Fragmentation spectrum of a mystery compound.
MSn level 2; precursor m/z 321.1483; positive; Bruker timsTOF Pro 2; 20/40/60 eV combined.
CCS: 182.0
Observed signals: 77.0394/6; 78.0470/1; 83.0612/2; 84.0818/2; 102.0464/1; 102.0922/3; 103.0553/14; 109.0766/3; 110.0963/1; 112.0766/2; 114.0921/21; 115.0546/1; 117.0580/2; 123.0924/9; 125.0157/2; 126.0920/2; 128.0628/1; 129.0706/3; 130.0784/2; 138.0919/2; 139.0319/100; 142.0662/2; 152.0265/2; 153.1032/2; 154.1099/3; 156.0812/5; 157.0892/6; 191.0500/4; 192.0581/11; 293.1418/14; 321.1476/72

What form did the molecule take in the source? [M+H]+
Determine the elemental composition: C16H21ClN4O
Putative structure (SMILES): Cc1cc(Cl)ccc1Cn1cc(CN2CCCC2CO)nn1
